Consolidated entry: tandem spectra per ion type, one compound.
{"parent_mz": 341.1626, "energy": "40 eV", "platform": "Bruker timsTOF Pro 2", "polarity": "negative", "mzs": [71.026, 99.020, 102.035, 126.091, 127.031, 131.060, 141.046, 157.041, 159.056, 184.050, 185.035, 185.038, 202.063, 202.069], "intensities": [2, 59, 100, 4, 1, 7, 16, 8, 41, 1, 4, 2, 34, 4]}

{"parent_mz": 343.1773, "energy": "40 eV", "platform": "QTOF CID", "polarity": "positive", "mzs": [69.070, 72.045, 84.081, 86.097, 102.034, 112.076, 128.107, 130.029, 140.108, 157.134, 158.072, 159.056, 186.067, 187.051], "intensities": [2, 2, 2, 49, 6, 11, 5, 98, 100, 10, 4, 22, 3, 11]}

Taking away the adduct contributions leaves 342.1699 from 341.1626 as [M-H]-, 342.1700 from 343.1773 as [M+H]+.
Determine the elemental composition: C18H22N4O3. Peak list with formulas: from the [M+H]+ precursor, 159.056 C9H7N2O+, 140.108 C8H14NO+, 130.029 C8H4NO+, 112.076 C6H10NO+, 86.097 C5H12N+. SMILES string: N#Cc1ccc(C(=O)NCC(=O)NCCC(=O)N2CCCCC2)cc1.
